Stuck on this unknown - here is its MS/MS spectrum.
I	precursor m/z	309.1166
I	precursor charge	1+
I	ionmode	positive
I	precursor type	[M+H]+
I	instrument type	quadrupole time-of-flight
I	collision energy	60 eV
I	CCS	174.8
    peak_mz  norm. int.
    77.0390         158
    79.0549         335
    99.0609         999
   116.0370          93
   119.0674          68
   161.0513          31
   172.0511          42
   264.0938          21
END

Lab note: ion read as [M+H]+, so M = 309.1166 - 1.0073 = 308.1093 Da.
formula_candidates=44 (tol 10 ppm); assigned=C14H14F2N4O2; error=+2.7 ppm; rdbe=9
Fragment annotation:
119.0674 C6H9F2+, loss of C8H6N4O2
116.0370 C7H4N2+, loss of C7H11F2N2O2
99.0609 C6H8F+, loss of C8H7FN4O2
77.0390 C6H5+, loss of C8H10F2N4O2
Confirmed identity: 5-[5-(4,4-difluorocyclohexyl)-1,2,4-oxadiazol-3-yl]pyridine-2-carboxamide, C14H14F2N4O2, NC(=O)c1ccc(-c2noc(C3CCC(F)(F)CC3)n2)cn1
Closely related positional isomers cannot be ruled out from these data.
